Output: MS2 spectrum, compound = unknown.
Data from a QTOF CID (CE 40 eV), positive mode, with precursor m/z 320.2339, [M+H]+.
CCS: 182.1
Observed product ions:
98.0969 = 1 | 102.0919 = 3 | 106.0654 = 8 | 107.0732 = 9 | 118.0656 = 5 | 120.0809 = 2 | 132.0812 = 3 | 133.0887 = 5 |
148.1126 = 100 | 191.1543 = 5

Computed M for [M+H]+: 320.2339 - 1.0073 = 319.2266
Within 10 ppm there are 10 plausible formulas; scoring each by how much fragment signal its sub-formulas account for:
C18H29N3O2 +2.0 ppm, 100%
C11H26FN9O +6.9 ppm, 17%
C13H27F2N7 -9.3 ppm, 11%
C18H29N3O2 accounts for the largest share of fragment intensity and is selected (+2.0 ppm, RDBE 6).
Product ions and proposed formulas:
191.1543 C12H19N2+, loss of C6H11NO2
148.1126 C10H14N+, loss of C8H16N2O2
133.0887 C9H11N+, loss of C9H19N2O2
107.0732 C7H9N+, loss of C11H21N2O2
106.0654 C7H8N+, loss of C11H22N2O2
Fragmentation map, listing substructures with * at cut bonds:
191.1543 *C(C)NC(c1ncccc1C)C(C)C
148.1126 *C(c1ncccc1C)C(C)C
107.0732 *C(*)c1ncccc1C
106.0654 *C(*)c1ncccc1C
Name: 2-{[2-methyl-1-(3-methylpyridin-2-yl)propyl]amino}-N-[(oxolan-2-yl)methyl]propanamide; Formula: C18H29N3O2; SMILES: Cc1cccnc1C(NC(C)C(=O)NCC1CCCO1)C(C)C
